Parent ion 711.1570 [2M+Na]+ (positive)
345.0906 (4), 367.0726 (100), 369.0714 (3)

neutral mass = 344.0831
formula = C17H16N2O4S
rdbe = 11
instrument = Bruker timsTOF Pro 2
collision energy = 20 eV
ccs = 247.2
